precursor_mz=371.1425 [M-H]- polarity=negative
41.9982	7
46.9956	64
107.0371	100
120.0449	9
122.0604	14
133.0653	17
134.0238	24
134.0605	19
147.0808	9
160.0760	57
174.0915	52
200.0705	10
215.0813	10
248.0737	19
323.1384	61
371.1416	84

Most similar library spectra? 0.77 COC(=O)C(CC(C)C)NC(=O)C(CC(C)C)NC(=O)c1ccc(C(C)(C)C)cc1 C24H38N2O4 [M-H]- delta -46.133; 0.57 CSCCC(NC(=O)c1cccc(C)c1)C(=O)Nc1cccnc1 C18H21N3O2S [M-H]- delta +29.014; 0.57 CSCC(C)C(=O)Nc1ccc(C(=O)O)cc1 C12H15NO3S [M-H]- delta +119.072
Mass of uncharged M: 372.1508
Molecular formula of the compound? C20H24N2O3S
Translate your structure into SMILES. COc1ccc(NC(=O)C(CCSC)NC(=O)c2ccc(C)cc2)cc1
Instrument: Orbitrap ID-X, MSn scans merged into one pseudo-MS2
Collision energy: stepped or merged NCE 20/30/40/60
